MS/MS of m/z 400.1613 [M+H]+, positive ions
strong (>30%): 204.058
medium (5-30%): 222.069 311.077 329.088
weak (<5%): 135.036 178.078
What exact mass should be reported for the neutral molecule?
399.1529
Formulas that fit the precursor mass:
C25H19F2N3 (-1.7 ppm), C20H22FN5OS (+2.8 ppm), C18H32Cl2FNOS (-6.4 ppm), C17H18FN9O2 (-6.8 ppm), C15H31ClN3O3PS (+7.0 ppm); 114 CHNOPSFCl formulas within 10 ppm
Anyone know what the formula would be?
C20H22FN5OS
Peak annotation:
329.088 C16H14FN4OS+, 311.077 C16H12FN4S+, 204.058 C10H7FN3O+
Inferred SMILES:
N(CC(c1cccs1)N1CCCC1)C(=O)c1nc(C)n(-c2ccc(F)cc2)n1
Instrument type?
Bruker timsTOF Pro 2
Energy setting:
40 eV
CCS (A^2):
199.9
